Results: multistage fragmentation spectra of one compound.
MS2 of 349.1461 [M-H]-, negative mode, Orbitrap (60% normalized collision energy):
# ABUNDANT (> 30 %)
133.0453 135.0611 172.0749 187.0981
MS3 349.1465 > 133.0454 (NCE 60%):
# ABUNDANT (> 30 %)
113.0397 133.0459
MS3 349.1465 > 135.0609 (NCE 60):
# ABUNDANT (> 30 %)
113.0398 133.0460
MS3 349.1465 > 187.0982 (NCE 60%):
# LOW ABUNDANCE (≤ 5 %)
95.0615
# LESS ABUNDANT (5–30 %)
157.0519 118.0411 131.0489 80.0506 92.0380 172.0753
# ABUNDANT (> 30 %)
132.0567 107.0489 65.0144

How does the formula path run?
C20H18FN4O- -(C11H12N4O)-> C9H6F-
C20H18FN4O- -(C11H10N4O)-> C9H8F-
C20H18FN4O- -(C10H7FO)-> C10H11N4-
formula	C20H19FN4O
smiles	Cc1cc(C)n(-c2ccc(NC(=O)C3CC3c3ccc(F)cc3)cn2)n1
